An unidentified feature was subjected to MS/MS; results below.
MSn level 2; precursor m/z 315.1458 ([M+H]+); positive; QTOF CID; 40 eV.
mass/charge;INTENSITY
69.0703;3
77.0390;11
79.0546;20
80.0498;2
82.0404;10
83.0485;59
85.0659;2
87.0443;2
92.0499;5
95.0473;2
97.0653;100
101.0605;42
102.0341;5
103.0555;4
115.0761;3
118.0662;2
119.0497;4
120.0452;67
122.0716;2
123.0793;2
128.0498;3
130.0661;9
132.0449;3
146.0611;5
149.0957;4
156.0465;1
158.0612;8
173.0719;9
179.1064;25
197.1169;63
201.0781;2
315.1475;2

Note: [M+H]+ assumed; M = 315.1458 - 1.0073 = 314.1385 Da.
Within 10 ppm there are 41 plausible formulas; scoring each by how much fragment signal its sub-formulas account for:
C9H18N10OS -0.2 ppm, 100%
C16H18N4O3 +2.0 ppm, 100%
C9H15FN10O2 +6.9 ppm, 100%
Tied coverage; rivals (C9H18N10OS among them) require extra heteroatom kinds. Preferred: C16H18N4O3, +2.0 ppm, RDBE 10.
What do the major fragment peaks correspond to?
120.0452 C7H6NO+, loss of C9H13N3O2
101.0605 C5H9O2+, loss of C11H10N4O
97.0653 C6H9O+, loss of C10H10N4O2
83.0485 C5H7O+, loss of C11H12N4O2
79.0546 C6H7+, loss of C10H12N4O3
Output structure N#Cc1ccccc1OCc1cn(CC2(O)CCCOC2)nn1, formula C16H18N4O3.
